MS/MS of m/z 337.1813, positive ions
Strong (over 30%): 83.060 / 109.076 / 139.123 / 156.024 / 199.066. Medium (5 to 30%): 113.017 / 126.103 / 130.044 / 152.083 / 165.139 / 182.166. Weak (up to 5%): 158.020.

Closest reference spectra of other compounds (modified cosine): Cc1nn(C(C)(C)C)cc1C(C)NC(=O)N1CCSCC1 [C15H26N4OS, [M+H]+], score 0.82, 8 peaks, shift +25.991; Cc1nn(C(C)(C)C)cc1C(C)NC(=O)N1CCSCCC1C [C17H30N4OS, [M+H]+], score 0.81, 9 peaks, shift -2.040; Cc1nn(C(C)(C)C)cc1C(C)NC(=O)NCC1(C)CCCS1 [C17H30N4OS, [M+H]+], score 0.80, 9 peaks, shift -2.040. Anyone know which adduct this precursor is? [M+H]+. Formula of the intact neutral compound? C15H24N6OS. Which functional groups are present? urea, pyrazole. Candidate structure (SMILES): CCc1nnc(NC(=O)NC(C)c2cn(C(C)(C)C)nc2C)s1. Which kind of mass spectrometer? Bruker timsTOF Pro 2. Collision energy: 20/40/60 eV combined. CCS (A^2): 186.8.
